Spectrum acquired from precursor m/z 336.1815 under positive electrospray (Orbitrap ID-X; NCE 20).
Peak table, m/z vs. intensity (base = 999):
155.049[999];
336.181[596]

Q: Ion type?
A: [M+H]+
Q: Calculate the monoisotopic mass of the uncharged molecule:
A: 335.1746
Q: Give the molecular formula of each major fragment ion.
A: 155.049 C11H7O+
Q: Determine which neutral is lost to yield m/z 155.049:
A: C8H15N5
Q: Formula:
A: C19H21N5O
Q: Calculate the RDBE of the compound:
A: 12
Q: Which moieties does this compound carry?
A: amide, benzene ring, piperazine
Q: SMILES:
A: Cc1nnc(N2CCN(C(=O)c3cccc4ccccc34)CC2)n1C
